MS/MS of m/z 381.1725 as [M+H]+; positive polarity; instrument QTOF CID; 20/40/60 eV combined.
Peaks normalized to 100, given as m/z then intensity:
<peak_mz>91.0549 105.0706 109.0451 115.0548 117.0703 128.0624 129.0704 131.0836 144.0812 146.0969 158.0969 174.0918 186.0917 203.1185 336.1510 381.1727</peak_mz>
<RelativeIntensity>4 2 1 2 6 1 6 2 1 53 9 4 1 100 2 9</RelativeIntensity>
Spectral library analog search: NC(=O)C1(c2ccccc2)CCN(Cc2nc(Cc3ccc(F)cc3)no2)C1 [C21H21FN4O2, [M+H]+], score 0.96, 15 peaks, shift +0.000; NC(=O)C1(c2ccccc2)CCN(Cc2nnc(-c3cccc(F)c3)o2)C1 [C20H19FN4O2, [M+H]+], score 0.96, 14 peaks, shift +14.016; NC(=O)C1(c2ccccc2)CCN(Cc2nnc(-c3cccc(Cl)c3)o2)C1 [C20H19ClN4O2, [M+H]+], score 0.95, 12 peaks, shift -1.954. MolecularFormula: C21H21FN4O2. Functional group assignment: amide; tertiary amine; benzene ring; pyrrolidine; aryl fluoride. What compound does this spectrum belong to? 1-({3-[(3-fluorophenyl)methyl]-1,2,4-oxadiazol-5-yl}methyl)-3-phenylpyrrolidine-3-carboxamide. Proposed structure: NC(=O)C1(c2ccccc2)CCN(Cc2nc(Cc3cccc(F)c3)no2)C1.
